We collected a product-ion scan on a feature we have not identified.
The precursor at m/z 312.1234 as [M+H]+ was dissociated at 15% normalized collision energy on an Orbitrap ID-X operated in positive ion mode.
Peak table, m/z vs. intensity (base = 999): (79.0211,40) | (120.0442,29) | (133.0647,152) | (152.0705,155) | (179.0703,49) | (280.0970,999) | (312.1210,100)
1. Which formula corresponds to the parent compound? C18H17NO4
2. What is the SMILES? COC(=O)c1ccccc1NC(=O)C1COc2ccccc2C1
